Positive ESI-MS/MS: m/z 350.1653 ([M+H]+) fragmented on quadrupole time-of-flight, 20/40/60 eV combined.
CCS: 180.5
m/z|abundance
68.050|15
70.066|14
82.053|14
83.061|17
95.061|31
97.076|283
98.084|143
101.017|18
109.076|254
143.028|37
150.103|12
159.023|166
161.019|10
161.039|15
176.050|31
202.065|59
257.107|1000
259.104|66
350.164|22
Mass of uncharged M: 349.1572
Formula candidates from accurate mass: C16H20F5N3 (+0.8 ppm), C16H23N5O2S (+2.2 ppm), C15H25ClF5N (-4.4 ppm), C13H24F5N3S (-8.8 ppm), C12H25F2NO8 (+9.2 ppm); 53 CHNOPSFCl formulas within 10 ppm
Q: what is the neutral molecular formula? C16H23N5O2S
Key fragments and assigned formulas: 257.107 C10H17N4O2S+; 202.065 C7H12N3O2S+; 143.028 C5H7N2OS+; 109.076 C6H9N2+; 98.084 C5H10N2+; 97.076 C5H9N2+; 95.061 C5H7N2+
Annotated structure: N1(CCc2ccncc2)CCN(S(=O)(=O)c2cn(C)c(C)n2)CC1
